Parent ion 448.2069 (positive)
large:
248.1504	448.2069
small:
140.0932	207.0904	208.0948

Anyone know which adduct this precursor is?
[M+H]+
Formula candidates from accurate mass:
C21H24F3N7O (+0.4 ppm), C13H31F2N9O2S2 (-3.1 ppm), C18H39ClNO5PS (+4.7 ppm); 78 CHNOPSFCl formulas within 5 ppm
Write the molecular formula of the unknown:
C21H24F3N7O
Interpreted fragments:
248.1504 C12H18N5O+
Elucidated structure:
c1(C)nc(NC)nc(NC2CCCC(C(=O)NCc3ccc(C#N)cc3C(F)(F)F)C2)n1
Instrument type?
Orbitrap ID-X
CE:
NCE 20%
